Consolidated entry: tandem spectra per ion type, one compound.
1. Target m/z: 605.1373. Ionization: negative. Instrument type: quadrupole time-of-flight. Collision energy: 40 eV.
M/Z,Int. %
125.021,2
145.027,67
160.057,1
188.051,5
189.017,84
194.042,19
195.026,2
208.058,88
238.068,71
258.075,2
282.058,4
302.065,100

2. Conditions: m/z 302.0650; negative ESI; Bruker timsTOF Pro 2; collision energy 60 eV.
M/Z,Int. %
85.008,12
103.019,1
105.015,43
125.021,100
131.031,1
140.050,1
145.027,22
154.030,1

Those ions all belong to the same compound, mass 303.0723 from 605.1373 as [2M-H]-; 303.0723 from 302.0650 as [M-H]-.
- Empirical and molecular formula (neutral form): C13H12F3NO4
- Fragment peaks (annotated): from the [2M-H]- precursor, 302.065 C13H11F3NO4-, 238.068 C12H10F2NO2-, 208.058 C11H8F2NO-, 194.042 C10H6F2NO-, 145.027 C7H4F3-
- SMILES: O=C(O)C1COCCN1C(=O)c1ccc(C(F)F)cc1F
